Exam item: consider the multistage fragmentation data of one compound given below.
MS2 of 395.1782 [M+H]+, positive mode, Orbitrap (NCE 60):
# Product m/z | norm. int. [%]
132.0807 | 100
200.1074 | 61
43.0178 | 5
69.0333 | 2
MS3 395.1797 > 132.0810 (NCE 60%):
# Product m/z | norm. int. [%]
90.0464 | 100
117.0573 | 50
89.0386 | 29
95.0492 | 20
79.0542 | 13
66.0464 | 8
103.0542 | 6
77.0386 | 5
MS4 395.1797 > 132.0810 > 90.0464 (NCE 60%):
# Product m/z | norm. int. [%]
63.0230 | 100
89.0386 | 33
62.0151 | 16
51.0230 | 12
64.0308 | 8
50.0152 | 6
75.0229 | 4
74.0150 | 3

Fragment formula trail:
C23H27N2O2S+ -(C14H17NO2S)-> C9H10N+ -(C2H4N)-> C7H6+
- Write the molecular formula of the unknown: C23H26N2O2S
- Deduced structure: C(Cc1ccccc1)NC(=O)CSCc1nc(-c2ccc(CC)cc2)oc1C
- What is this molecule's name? iCRT3
